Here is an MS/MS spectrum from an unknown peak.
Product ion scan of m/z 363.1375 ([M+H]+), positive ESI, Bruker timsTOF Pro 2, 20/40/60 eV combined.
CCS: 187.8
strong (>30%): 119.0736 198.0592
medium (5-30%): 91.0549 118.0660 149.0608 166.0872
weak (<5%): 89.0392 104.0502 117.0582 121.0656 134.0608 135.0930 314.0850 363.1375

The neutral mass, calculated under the [M+H]+ assumption, is 363.1375 - 1.0073 = 362.1302 Da.
Mass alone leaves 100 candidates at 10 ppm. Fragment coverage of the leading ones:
C18H22N2O4S +0.5 ppm, 100%
C11H22N8O2S2 -1.4 ppm, 100%
C17H20FN4O2P -1.6 ppm, 100%
C15H23FN2O5S -2.6 ppm, 100%
Coverage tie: C18H22N2O4S and C11H22N8O2S2. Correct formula C18H22N2O4S, mass error +0.5 ppm, RDBE 9.
Given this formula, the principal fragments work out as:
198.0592 C9H12NO2S+, loss of C9H11NO2
166.0872 C9H12NO2+, loss of C9H11NO2S
149.0608 C9H9O2+, loss of C9H14N2O2S
119.0736 C8H9N+, loss of C10H14NO4S
118.0660 C8H8N+, loss of C10H15NO4S
91.0549 C7H7+, loss of C11H16N2O4S; benzyl/tropylium
89.0392 C7H5+, loss of C11H18N2O4S
Annotation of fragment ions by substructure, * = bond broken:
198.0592 *C(C)c1ccccc1NS(C)(=O)=O
166.0872 *NC(=O)c1cccc(COC)c1
149.0608 *C(=O)c1cccc(COC)c1
91.0549 *Cc1cccc(*)c1
With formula C18H22N2O4S, the structure that explains the spectrum is COCc1cccc(C(=O)NC(C)c2ccccc2NS(C)(=O)=O)c1.
